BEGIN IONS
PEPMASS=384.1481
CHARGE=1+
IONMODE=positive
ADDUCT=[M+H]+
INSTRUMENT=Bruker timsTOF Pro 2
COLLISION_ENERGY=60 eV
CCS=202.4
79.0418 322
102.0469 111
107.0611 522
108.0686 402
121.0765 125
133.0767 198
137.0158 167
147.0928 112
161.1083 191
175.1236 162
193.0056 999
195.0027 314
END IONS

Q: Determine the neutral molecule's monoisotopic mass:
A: 383.1401
Q: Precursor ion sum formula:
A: C21H23ClN3O2+
Q: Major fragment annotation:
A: 193.0056 C10H6ClO2+, 108.0686 C6H8N2+, 107.0611 C6H7N2+
Q: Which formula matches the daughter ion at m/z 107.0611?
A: C6H7N2+
Q: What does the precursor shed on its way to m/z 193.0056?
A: C11H17N3
Q: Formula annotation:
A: C21H22ClN3O2
Q: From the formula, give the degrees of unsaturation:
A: 12
Q: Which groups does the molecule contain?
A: amide; aniline nitrogen; benzene ring; pyridine; piperidine; furan; aryl chloride
Q: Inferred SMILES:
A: Cc1c(C(=O)NCC2CCN(c3ccncc3)CC2)oc2ccc(Cl)cc12
Q: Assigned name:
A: 5-chloro-3-methyl-N-{[1-(pyridin-4-yl)piperidin-4-yl]methyl}-1-benzofuran-2-carboxamide
